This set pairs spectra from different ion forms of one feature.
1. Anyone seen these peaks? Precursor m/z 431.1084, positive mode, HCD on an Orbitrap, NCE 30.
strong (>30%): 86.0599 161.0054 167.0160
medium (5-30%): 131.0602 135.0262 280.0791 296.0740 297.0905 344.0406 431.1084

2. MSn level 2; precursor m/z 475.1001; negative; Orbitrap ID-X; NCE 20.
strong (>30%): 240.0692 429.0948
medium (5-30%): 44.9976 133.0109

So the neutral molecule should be 430.1011 from 431.1084 as [M+H]+, 430.1019 from 475.1001 as [M+HCOO]-.
Formula: C21H22N2O4S2
Fragments: from the [M+HCOO]- precursor, 429.0948 C21H21N2O4S2-, 240.0692 C11H14NO3S-
Smiles: O=C(NCCc1ccc(S(=O)(=O)N2CCOCC2)cc1)c1cc2ccccc2s1
